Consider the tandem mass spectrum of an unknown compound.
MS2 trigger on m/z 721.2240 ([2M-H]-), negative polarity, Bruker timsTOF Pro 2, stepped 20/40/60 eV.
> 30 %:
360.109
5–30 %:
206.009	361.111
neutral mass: 361.1159
precursor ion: C32H41F4N2O8S2-
formula: C16H21F2NO4S
groups: carboxylic acid; sulfonamide; benzene ring
smiles: C(=O)(O)C1CCCCCCC1NS(=O)(=O)c1ccc(C(F)F)cc1
name: 2-[4-(difluoromethyl)benzenesulfonamido]cyclooctane-1-carboxylic acid
